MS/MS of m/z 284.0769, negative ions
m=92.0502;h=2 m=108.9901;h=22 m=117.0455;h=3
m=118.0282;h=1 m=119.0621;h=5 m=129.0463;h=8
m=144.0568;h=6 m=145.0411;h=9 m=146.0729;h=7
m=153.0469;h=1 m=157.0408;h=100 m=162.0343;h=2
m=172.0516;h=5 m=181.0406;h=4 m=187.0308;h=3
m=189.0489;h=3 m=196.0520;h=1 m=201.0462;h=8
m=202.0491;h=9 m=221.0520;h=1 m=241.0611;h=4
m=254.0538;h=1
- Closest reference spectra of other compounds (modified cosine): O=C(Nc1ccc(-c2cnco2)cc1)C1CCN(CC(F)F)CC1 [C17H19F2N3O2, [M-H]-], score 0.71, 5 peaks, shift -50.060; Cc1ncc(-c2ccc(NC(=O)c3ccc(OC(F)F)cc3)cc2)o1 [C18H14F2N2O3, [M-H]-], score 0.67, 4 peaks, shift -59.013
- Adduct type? [M-H]-
- Candidate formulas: C11H10F3N5O (+1.5 ppm), C14H9F2N5 (+5.5 ppm), C16H15NO2S (+6.4 ppm), C13H11N5O3 (-7.1 ppm), C12H19Cl2F2N (-7.3 ppm); 27 CHNOPSFCl formulas within 10 ppm
- Which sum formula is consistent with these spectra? C11H10F3N5O
- Parent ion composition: C11H9F3N5O-
- MS2 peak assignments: 202.0491 C9H7F3NO-, 144.0568 C8H6N3-, 108.9901 C3F3O-
- What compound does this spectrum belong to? 3,3,3-trifluoro-N-{4-[(1H-1,2,3,4-tetrazol-5-yl)methyl]phenyl}propanamide
- Structure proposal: C(c1ccc(NC(=O)CC(F)(F)F)cc1)c1nnn[nH]1
- Instrument: Bruker timsTOF Pro 2
- CE: 40 eV
- CCS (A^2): 168.6
